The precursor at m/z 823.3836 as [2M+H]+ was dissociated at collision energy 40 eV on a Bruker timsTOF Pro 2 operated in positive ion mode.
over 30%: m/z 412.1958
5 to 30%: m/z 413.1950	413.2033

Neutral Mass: 411.1871
Formula: C22H23F2N5O
